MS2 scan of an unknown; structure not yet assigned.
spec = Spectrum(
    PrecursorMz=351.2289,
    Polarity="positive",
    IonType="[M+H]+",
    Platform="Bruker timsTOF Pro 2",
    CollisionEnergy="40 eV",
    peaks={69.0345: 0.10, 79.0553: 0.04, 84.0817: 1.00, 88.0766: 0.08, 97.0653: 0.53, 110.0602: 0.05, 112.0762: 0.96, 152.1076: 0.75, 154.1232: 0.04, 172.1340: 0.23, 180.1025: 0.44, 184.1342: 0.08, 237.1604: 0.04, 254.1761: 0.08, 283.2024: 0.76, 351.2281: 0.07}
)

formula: C19H30N2O4
smiles: CC1CN(C(=O)C2CCCN(C(=O)C3CC3)C2)CC2(CCCOC2)O1
